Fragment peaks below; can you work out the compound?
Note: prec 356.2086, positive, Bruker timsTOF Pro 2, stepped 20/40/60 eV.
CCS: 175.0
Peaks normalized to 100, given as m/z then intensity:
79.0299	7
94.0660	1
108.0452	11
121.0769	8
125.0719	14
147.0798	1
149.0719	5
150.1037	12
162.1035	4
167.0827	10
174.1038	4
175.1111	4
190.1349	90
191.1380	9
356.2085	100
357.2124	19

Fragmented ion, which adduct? [M+H]+. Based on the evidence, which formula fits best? C19H25N5O2. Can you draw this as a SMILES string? CC(=O)NCc1cc(OC2CCN(c3ccnc(C(C)C)n3)C2)ccn1.
